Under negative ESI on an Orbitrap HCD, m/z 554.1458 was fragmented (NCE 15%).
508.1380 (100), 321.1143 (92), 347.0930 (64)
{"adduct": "[M+HCOO]-", "candidate_formulas": "C26H19F4N5O2 (+0.2 ppm), C18H29ClF5N5S2 (+0.6 ppm), C18H32ClF3N3O4PS (-3.1 ppm), C26H25ClFN5OS (+4.6 ppm); 202 CHNOPSFCl formulas within 5 ppm", "formula": "C26H19F4N5O2", "precursor_ion": "C27H20F4N5O4-", "neutral_losses": "CH2O2 (formic acid from the adduct) to 508.1380", "smiles": "Cc1cnc(-c2ccc(-c3ccc(NC(=O)Nc4cccc(C(F)(F)F)c4)cc3F)c3c2C(=O)NC3)[nH]1"}
